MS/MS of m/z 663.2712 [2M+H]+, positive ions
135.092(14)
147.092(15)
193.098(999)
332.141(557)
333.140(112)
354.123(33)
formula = C17H18FN3O3
groups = amide; alcohol; aniline nitrogen; benzene ring; aryl fluoride
smiles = c1(NC(=O)CO)cccc(NC(C)C(=O)Nc2cccc(F)c2)c1
instrument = Bruker timsTOF Pro 2
collision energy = stepped 20/40/60 eV
ccs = 246.1
